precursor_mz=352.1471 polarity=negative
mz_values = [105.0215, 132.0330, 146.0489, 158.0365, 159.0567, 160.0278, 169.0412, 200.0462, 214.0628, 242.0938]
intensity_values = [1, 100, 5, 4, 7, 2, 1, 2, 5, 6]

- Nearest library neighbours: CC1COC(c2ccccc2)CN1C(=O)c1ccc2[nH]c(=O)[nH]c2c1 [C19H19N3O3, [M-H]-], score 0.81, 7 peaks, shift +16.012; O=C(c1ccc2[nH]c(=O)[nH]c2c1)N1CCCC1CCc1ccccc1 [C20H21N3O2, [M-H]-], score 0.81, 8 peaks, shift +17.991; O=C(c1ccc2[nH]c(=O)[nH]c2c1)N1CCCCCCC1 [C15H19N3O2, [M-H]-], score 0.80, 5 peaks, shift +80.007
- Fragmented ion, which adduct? [M-H]-
- Possible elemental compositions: C12H22ClF2N7O (+0.4 ppm), C22H24ClNO (-0.8 ppm), C20H20FN3O2 (+1.2 ppm), C17H24ClF4N (+2.9 ppm); 54 CHNOPSFCl formulas within 10 ppm
- What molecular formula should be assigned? C20H20FN3O2
- What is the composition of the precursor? C20H19FN3O2-
- Fragment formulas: 242.0938 C13H12N3O2-; 214.0628 C11H8N3O2-; 132.0330 C7H4N2O-
- Which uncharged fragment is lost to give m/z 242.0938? C7H7F
- Unsaturation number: 12
- SMILES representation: O=C(c1ccc2[nH]c(=O)[nH]c2c1)N(Cc1cccc(F)c1)C1CCCC1
- Compound: N-cyclopentyl-N-[(3-fluorophenyl)methyl]-2-oxo-2,3-dihydro-1H-1,3-benzodiazole-5-carboxamide
- Instrument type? Bruker timsTOF Pro 2
- Energy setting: 60 eV
- Collision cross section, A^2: 193.6
